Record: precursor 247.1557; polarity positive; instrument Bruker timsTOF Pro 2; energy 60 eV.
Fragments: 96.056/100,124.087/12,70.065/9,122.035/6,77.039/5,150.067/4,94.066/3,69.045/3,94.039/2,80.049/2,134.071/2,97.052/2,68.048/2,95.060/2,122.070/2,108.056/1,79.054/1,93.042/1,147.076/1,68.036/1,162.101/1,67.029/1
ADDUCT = [M+H]+
CANDIDATE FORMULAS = C13H18N4O (+1.5 ppm), C10H19FN4O2 (-3.2 ppm), C13H26S2 (+3.4 ppm), C12H23ClN2O (-6.0 ppm), C12H22O5 (+6.9 ppm); 7 CHNOPSFCl formulas within 10 ppm
FORMULA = C13H18N4O
FRAGMENTS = 124.087 C6H10N3+, 96.056 C4H6N3+, 70.065 C4H8N+
GROUPS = amide; secondary amine; pyrrolidine; pyrazole
SMILES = C1CCn2nccc2N1C(=O)C1CC12CCNC2
